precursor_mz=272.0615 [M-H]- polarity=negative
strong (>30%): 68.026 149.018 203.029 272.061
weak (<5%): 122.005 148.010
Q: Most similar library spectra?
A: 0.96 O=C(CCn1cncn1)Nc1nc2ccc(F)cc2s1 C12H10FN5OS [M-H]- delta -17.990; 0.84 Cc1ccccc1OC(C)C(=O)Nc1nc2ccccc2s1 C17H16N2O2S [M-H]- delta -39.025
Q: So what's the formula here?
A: C12H11N5OS
Q: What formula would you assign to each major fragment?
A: 203.029 C10H7N2OS-, 149.018 C7H5N2S-, 68.026 C2H2N3-
Q: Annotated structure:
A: O=C(CCn1cncn1)Nc1nc2ccccc2s1
Q: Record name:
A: N-(1,3-benzothiazol-2-yl)-3-(1H-1,2,4-triazol-1-yl)propanamide
Q: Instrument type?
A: Bruker timsTOF Pro 2
Q: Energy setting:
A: 20/40/60 eV combined
Q: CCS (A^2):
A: 161.3
